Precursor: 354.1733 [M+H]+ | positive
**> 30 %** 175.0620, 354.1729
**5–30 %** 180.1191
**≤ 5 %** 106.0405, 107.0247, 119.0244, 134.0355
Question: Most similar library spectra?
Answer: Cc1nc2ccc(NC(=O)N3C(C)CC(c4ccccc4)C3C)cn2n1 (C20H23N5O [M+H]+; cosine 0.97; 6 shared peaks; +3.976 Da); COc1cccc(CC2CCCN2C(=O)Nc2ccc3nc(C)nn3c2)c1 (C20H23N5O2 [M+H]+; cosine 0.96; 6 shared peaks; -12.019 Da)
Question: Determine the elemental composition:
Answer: C19H20FN5O
Question: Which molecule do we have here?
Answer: 3-(3-fluorophenyl)-3-methyl-N-{2-methyl-[1,2,4]triazolo[1,5-a]pyridin-6-yl}pyrrolidine-1-carboxamide
Question: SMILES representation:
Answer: Cc1nc2ccc(NC(=O)N3CCC(C)(c4cccc(F)c4)C3)cn2n1
Question: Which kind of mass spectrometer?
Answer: Bruker timsTOF Pro 2
Question: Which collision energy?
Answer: stepped 20/40/60 eV
Question: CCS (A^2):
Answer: 193.1
